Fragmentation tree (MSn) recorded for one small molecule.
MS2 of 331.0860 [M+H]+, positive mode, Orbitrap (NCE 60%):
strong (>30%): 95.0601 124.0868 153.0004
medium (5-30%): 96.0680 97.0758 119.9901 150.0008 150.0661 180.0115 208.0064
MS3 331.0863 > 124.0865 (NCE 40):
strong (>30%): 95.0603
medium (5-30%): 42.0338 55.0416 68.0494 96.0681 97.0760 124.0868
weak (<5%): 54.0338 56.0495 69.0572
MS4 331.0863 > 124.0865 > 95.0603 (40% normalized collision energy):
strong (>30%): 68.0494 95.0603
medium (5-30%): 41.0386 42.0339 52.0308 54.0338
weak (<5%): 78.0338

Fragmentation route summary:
C15H15N4O3S+ -(C9H5NO3S)-> C6H10N3+ -(CH3N)-> C5H7N2+
- Molecular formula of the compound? C15H14N4O3S
- Best-matching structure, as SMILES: COC(=O)c1cc2[nH]c(C(=O)N3Cc4cnn(C)c4C3)cc2s1
